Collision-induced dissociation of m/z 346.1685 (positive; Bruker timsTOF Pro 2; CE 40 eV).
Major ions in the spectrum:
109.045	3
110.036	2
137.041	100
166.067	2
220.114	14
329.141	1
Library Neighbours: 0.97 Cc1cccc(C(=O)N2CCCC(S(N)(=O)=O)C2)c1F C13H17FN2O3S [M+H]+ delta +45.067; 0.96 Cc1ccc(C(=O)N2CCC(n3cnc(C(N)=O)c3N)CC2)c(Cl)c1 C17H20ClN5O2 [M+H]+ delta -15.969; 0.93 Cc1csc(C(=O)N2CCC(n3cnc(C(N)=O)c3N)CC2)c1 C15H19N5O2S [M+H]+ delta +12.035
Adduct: [M+H]+
Formula: C17H20FN5O2
Fragments: 220.114 C13H15FNO+; 137.041 C8H6FO+; 109.045 C7H6F+
Diagnostic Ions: 109.045 = fluorobenzyl
Smiles: Cc1cccc(C(=O)N2CCC(n3cnc(C(N)=O)c3N)CC2)c1F
Name: 5-amino-1-[1-(2-fluoro-3-methylbenzoyl)piperidin-4-yl]-1H-imidazole-4-carboxamide
